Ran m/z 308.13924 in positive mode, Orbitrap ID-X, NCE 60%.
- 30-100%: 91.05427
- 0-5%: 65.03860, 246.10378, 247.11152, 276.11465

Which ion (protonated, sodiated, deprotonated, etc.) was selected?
[M+H]+
Molecular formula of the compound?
C18H17N3O2
Which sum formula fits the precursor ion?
C18H18N3O2+
Key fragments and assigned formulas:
91.05427 C7H7+
Which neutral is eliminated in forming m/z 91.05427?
C11H11N3O2
Compound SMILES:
COC(=O)c1cnc2nc(C)ccc2c1NCc1ccccc1
